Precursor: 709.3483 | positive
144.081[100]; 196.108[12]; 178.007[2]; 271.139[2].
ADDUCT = [2M+H]+
FORMULA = C19H22N4O3
RDBE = 11
SMILES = COC1CC(c2nnc(C)o2)N(C(=O)Cn2cc(C)c3ccccc32)C1
NAME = 1-[(2R,4S)-4-methoxy-2-(5-methyl-1,3,4-oxadiazol-2-yl)pyrrolidin-1-yl]-2-(3-methyl-1H-indol-1-yl)ethan-1-one
INSTRUMENT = Bruker timsTOF Pro 2
COLLISION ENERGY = 60 eV
